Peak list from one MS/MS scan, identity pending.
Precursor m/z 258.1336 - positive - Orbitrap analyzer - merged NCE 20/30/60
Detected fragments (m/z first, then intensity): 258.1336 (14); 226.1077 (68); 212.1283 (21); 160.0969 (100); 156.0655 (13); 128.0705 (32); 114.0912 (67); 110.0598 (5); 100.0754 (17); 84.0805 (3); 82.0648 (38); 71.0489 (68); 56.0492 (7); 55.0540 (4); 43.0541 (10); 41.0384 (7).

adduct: [M+H]+
formula: C12H19NO5
smiles: COCC1(C(=O)O)CCCN1C(=O)C1CCCO1
